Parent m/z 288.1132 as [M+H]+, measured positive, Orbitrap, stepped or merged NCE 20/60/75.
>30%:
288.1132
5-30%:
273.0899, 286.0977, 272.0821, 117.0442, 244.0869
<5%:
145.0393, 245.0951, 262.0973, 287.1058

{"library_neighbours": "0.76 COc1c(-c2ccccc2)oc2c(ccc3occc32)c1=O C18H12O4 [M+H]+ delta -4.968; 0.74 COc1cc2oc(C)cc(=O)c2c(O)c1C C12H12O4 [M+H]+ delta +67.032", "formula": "C18H13N3O", "precursor_ion": "C18H14N3O+", "np_class": "Alkaloids; Tryptophan alkaloids; Carboline alkaloids", "name": "Parvine", "smiles": "O=c1c2cnccc2cc2n1CCc1c-2[nH]c2ccccc12", "main_family": "Rubiaceae"}
